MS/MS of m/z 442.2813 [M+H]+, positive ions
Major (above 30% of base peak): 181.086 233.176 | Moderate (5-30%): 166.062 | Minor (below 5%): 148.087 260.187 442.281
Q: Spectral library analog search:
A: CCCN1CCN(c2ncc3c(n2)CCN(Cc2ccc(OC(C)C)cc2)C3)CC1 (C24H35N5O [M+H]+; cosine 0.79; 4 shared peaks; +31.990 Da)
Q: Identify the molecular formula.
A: C24H35N5O3
Q: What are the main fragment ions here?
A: 233.176 C13H21N4+, 181.086 C10H13O3+, 166.062 C9H10O3+
Q: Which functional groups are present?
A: methoxy; tertiary amine; benzene ring; piperazine; pyrimidine
Q: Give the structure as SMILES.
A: CCCN1CCN(c2ncc3c(n2)CCN(Cc2ccc(OC)c(OC)c2OC)C3)CC1
Q: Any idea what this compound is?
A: 1-PROPYL-4-{6-[(2,3,4-TRIMETHOXYPHENYL)METHYL]-5H,6H,7H,8H-PYRIDO[4,3-D]PYRIMIDIN-2-YL}PIPERAZINE
Q: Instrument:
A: Orbitrap ID-X
Q: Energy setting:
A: 30% (normalized)
